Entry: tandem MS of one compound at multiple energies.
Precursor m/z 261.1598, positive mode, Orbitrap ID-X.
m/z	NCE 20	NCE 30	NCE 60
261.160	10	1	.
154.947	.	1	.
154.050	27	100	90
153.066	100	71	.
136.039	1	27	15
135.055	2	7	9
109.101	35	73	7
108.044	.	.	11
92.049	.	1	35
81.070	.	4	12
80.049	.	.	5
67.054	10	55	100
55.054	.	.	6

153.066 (C7H9N2O2+) dominates at low energy and 67.054 (C5H7+) at high energy.
- Identify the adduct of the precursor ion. [M+H]+
- What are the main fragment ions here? 153.066 C7H9N2O2+, 136.039 C7H6NO2+, 109.101 C8H13+, 108.044 C6H6NO+, 92.049 C6H6N+, 81.070 C6H9+, 67.054 C5H7+
- Neutral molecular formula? C15H20N2O2
- Give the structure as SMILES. Cn1ccc(=O)c(C(=O)NC2CCCC3(CC3)C2)c1
